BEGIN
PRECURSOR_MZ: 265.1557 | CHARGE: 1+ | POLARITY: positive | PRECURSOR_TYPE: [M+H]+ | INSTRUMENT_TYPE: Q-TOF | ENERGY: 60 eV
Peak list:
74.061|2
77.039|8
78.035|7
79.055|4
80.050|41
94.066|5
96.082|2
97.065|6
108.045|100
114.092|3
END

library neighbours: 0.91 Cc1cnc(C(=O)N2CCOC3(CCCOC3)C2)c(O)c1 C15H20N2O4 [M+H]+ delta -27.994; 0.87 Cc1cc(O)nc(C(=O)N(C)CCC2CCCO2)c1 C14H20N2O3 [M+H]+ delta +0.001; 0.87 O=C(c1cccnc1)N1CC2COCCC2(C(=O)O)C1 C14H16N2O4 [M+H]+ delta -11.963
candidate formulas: C13H25ClO3 (-3.0 ppm), C14H20N2O3 (+3.9 ppm), C9H21ClN6O (+7.1 ppm), C9H18F2N6O (-9.8 ppm); 13 CHNOPSFCl formulas within 10 ppm
formula: C14H20N2O3
smiles: Cc1cc[nH]c1C(=O)N1CCOC2(CCCOC2)C1
